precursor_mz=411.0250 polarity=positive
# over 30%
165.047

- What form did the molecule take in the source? [M+H]+
- neutral_monoisotopic_mass: 410.0178
- Identify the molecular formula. C19H17Cl3N2S
- Main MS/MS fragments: 165.047 C10H10Cl+
- Proposed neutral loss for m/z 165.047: C9H8Cl2N2S
- What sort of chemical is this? Benzene and substituted derivatives / Phenylbutylamines
- Give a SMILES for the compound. Clc1ccc(CCC(Cn2ccnc2)Sc2c(Cl)cccc2Cl)cc1
- What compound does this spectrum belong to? Butoconazole
- Instrument: Orbitrap ID-X
- Which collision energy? NCE 20
